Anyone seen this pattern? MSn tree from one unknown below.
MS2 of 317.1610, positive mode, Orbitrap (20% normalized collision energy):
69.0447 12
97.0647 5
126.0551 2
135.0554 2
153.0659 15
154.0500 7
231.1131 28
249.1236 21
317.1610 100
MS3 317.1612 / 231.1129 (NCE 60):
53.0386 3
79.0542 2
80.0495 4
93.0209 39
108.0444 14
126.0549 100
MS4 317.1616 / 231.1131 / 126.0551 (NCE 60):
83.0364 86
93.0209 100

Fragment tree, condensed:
C16H21N4O3+, minus C3H6N2O gives C13H15N2O2+, minus C7H7N gives C6H8NO2+
Q: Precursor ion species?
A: [M+H]+
Q: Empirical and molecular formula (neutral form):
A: C16H20N4O3
Q: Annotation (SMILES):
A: COc1cccc(C(=O)NC2CC(Cn3ccnc3)CC2O)n1
